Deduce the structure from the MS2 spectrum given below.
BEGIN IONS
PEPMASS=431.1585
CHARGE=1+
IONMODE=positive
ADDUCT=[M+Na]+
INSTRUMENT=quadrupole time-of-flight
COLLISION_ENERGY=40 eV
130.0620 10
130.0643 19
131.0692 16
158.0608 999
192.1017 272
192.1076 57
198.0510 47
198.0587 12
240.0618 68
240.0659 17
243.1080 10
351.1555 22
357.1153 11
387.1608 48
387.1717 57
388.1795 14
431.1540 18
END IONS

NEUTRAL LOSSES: CO2 (carbon dioxide) to 387.1717
FORMULA: C23H24N2O5
SMILES: c1ccc(C(=O)N2CCc3cc(OC)c(OC)cc3C2CC(=O)O)c2ccn(C)c12
